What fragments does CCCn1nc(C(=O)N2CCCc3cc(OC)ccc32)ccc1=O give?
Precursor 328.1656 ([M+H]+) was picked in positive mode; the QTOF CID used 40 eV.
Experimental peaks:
• [163.100,100] C10H13NO+
• [148.076,63] C9H10NO+
• [162.092,44] C10H12NO+
• [165.066,44] C8H9N2O2+
• [95.013,29]
• [123.020,10] C5H3N2O2+
• [147.068,6] C9H9NO+
